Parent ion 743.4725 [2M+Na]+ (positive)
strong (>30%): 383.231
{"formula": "C21H32N2O3", "fragments": "383.231 C21H32N2NaO3+", "instrument": "Bruker timsTOF Pro 2", "collision_energy": "40 eV", "ccs": "275.5"}
